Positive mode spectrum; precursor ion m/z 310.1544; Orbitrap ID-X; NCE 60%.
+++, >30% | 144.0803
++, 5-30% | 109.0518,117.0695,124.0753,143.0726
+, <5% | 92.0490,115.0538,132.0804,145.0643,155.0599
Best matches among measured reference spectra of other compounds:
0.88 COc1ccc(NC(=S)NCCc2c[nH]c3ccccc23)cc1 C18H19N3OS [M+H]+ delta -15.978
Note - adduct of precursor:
[M+H]+
Candidate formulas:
C15H23ClF3N (0.0 ppm), C10H20F5N3O2 (-1.4 ppm), C18H19N3O2 (-2.0 ppm), C13H19F4N3O (+2.3 ppm), C10H21ClFN7O (-2.9 ppm); 13 CHNOPSFCl formulas within 5 ppm
Assigned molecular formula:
C18H19N3O2
Connectivity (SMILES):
c1ccc(NC(=O)NCCc2c[nH]c3ccccc23)c(OC)c1
